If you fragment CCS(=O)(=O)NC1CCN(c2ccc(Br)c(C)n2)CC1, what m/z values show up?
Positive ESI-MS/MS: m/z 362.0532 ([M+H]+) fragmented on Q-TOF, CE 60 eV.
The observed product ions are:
[90.034: 4; 91.041: 7; 105.057: 5; 120.069: 4; 142.949: 34; 145.077: 37; 169.960: 86; 171.977: 6; 185.978: 6; 198.987: 100; 210.988: 9; 213.001: 4; 225.003: 22; 235.001: 4; 237.003: 8; 251.018: 6]
CCS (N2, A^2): 167.2
